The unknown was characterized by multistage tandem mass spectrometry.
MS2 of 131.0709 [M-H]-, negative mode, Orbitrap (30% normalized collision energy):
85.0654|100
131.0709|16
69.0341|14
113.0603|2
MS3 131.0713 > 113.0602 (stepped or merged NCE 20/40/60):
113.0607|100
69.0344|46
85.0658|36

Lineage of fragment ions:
C6H11O3- -(H2O)-> C6H9O2-
1. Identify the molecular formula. C6H12O3
2. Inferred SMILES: CC(C)CC(O)C(=O)O
3. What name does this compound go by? (R)-2-Hydroxy-4-methylpentanoic acid
